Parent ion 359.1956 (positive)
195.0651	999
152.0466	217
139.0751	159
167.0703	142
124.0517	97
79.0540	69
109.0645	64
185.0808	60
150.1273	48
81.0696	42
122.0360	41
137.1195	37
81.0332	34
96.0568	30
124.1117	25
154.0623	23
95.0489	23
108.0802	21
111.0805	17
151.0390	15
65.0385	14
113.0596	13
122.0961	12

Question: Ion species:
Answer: [M+H]+
Question: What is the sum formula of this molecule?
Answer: C20H26N2O4
Question: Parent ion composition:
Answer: C20H27N2O4+
Question: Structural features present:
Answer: amide; methoxy; tertiary amine; benzene ring
Question: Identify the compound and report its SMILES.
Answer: COc1cc(C(=O)NCC(c2ccccc2)N(C)C)cc(OC)c1OC
Question: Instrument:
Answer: Orbitrap ID-X
Question: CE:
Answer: NCE 60%
